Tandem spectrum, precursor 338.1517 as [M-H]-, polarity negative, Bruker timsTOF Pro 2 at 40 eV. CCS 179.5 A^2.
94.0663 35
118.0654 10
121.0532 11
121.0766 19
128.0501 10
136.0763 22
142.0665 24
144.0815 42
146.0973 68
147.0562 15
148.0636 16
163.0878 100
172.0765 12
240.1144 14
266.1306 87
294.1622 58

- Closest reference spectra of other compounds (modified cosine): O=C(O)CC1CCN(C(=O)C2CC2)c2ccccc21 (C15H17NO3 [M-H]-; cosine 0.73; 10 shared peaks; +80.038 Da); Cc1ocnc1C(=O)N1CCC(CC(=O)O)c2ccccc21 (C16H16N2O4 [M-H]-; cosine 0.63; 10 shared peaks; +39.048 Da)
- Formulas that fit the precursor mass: C10H23FN7O3P (+1.7 ppm), C19H21N3O3 (+2.0 ppm), C15H25F3NO2P (+4.4 ppm); 45 CHNOPSFCl formulas within 10 ppm
- Formula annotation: C19H21N3O3
- Name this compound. 2-{1-[2-(1-methyl-1H-pyrazol-4-yl)cyclopropanecarbonyl]-1,2,3,4-tetrahydroquinolin-4-yl}acetic acid
- In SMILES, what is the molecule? Cn1cc(C2CC2C(=O)N2CCC(CC(=O)O)c3ccccc32)cn1
